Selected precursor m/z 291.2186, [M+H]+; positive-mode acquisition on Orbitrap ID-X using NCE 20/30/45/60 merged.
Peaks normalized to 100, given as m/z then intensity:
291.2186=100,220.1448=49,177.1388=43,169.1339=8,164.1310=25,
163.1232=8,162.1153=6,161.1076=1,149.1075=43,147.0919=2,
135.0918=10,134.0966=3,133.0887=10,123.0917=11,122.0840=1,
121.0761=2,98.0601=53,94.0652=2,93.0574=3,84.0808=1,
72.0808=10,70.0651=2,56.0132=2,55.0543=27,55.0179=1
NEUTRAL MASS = 290.2107
NEUTRAL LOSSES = C4H9N (pyrrolidine) to 220.1448
FORMULA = C16H26N4O
GROUPS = aniline nitrogen, urea, pyridine, pyrrolidine
SMILES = C1CCCN1C(=O)NCC(C)(C)c1ccc(N(C)C)nc1
